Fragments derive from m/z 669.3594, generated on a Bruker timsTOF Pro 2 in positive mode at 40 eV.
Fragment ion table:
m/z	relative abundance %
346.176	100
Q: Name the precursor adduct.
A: [2M+Na]+
Q: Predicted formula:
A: C16H25N3O4
Q: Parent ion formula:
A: C32H50N6NaO8+
